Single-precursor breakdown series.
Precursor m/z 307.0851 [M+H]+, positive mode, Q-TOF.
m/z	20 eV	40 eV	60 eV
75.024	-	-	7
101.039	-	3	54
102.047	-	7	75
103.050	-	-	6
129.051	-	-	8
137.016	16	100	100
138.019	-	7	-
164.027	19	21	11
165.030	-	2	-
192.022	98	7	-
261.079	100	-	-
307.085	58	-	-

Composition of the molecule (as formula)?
C15H15ClN2O3
Deduced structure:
c1oc(-c2cccc(Cl)c2)nc1CN1CCCC1C(=O)O
